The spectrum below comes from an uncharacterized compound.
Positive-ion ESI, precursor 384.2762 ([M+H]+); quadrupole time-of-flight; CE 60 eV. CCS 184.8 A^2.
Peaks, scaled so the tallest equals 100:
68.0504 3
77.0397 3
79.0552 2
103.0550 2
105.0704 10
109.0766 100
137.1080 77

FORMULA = C22H33N5O
SMILES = c1(CNCc2cccc(CN3CCCC(C(N)=O)C3)c2)c(C)nn(CC)c1C
